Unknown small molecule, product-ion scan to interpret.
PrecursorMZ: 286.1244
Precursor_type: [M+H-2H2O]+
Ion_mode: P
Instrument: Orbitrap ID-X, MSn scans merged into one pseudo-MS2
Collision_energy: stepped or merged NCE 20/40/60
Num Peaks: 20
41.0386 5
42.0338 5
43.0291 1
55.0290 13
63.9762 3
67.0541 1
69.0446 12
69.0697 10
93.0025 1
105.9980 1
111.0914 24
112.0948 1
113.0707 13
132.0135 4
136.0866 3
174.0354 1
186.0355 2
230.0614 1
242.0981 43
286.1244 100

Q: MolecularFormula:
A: C17H20FNO4
Q: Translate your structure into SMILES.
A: COC(=O)C1CC12CCN(C(=O)COc1ccc(F)cc1)CC2
